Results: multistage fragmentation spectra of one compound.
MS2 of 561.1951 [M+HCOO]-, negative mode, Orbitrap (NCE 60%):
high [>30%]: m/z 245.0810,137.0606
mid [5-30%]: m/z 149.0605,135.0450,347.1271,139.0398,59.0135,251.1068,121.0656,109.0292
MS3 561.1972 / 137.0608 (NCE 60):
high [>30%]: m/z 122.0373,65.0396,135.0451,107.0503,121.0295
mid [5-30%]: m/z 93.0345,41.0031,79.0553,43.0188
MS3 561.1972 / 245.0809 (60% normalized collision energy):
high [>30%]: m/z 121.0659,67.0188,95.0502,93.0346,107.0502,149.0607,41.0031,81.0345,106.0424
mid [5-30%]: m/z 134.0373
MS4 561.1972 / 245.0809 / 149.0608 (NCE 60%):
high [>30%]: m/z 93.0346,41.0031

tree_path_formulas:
C28H33O12-, minus C20H24O10 gives C8H9O2-
C28H33O12-, minus C14H20O8 gives C14H13O4-, minus C5H4O2 gives C9H9O2-
Question: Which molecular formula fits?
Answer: C27H32O10
Question: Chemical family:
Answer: Lipids and lipid-like molecules > Fatty Acyls > Eicosanoids
Question: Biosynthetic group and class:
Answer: Terpenoids; Triterpenoids; Limonoids
Question: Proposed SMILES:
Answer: COC(=O)C(O)C1C2(C)CC3(O)C(C(=O)C2O)C24OC25CC(=O)OC(c2ccoc2)C5(C)CCC4C13C
Question: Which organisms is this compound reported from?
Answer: Khaya senegalensis, Khaya ivorensis, Khaya grandifoliola
